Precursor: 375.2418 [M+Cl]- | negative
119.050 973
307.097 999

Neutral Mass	340.2726
Formula	C19H36N2O3
Smiles	O=C(O)CCCCCCCCCCCNC(=O)NC1CCCCC1
Name	CUDA
Instrument	Orbitrap ID-X
Collision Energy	stepped or merged NCE 15/20/60
